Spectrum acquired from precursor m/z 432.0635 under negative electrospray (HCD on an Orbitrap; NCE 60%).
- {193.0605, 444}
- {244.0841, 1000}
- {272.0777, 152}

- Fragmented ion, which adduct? [M-H]-
- State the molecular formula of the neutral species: C19H17Cl2N5O3
- Fragment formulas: 272.0777 C12H10N5O3-; 244.0841 C11H10N5O2-; 193.0605 C7H7N5O2-
- Can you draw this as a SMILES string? Cn1c(=O)c2c(nc(NCc3ccco3)n2Cc2ccc(Cl)cc2Cl)n(C)c1=O
